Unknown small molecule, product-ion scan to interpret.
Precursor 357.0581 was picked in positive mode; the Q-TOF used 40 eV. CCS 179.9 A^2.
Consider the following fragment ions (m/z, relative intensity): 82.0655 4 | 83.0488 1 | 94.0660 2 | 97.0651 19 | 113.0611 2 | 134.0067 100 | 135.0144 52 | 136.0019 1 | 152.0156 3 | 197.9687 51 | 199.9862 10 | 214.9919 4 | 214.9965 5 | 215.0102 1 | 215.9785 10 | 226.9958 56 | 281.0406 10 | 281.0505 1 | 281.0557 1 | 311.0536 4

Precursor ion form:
[M+H]+
Deduce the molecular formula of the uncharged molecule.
C14H16N2O5S2
Molecular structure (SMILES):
O=C(O)C1(CNS(=O)(=O)c2cnc3ccsc3c2)CCOCC1
